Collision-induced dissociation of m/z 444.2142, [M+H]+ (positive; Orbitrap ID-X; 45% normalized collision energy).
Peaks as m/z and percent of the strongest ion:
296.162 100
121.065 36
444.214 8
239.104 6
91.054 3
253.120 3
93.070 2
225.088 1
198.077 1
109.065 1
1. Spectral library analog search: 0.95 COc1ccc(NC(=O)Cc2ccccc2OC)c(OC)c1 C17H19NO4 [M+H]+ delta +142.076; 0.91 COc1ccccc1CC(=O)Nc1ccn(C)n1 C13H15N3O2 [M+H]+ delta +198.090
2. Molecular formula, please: C24H25N7O2
3. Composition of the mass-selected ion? C24H26N7O2+
4. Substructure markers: 91.054 = benzyl/tropylium
5. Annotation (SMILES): COc1ccccc1CC(=O)N1CCCN(c2ccc3nnc(-c4cccnc4)n3n2)CC1
